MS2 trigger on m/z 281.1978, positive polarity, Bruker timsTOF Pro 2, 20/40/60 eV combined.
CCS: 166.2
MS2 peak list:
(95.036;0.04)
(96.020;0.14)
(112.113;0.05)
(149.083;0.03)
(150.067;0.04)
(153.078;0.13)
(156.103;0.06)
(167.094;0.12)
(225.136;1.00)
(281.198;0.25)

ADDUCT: [M+H]+
NEUTRAL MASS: 280.1899
FORMULA: C14H24N4O2
FRAGMENTS: 225.136 C10H17N4O2+, 153.078 C6H9N4O+, 96.020 C3H2N3O+
SMILES: CC1COC(C)(C)CN1C(=O)c1ncn(C(C)(C)C)n1
NAME: (5S)-4-(1-tert-butyl-1H-1,2,4-triazole-3-carbonyl)-2,2,5-trimethylmorpholine
